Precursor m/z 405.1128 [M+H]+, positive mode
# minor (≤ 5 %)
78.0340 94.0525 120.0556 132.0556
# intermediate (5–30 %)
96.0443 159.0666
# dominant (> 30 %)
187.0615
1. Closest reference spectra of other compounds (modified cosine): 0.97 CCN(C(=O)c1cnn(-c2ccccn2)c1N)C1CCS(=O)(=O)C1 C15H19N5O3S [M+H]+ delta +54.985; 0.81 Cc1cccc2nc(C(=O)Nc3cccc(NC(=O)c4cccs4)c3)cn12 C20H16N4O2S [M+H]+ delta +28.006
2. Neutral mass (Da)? 404.1055
3. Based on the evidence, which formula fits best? C20H16N6O2S
4. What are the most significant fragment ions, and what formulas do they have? 187.0615 C9H7N4O+; 159.0666 C8H7N4+
5. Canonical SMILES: Nc1c(C(=O)Nc2cccc(NC(=O)c3cccs3)c2)cnn1-c1ccccn1
6. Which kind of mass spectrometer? Orbitrap ID-X
7. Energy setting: merged NCE 15/20/60
